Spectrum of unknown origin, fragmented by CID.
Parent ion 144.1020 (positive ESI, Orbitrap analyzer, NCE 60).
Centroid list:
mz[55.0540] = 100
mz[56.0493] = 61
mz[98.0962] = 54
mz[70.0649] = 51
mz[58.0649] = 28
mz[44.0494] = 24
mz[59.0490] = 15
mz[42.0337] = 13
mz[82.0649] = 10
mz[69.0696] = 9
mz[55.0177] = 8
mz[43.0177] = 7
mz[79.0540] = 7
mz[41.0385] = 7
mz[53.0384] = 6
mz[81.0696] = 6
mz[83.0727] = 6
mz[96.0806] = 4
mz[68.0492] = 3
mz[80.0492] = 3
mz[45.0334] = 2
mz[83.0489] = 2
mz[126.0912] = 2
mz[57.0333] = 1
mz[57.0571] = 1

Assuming [M+H]+, subtracting the adduct gives 144.1020 - 1.0073 = 143.0947 Da for the neutral.
Formula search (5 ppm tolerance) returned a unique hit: C7H13NO2 [+0.7 ppm; RDBE 2].
Assigned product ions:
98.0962 C6H12N+, loss of formic acid (or H2O + CO) (CH2O2)
70.0649 C4H8N+, loss of C3H6O2
58.0649 C3H8N+, loss of C4H6O2
56.0493 C3H6N+, loss of C4H8O2
55.0540 C4H7+, loss of C3H7NO2
Assigned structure CC1NCCCC1C(=O)O; molecular formula C7H13NO2.
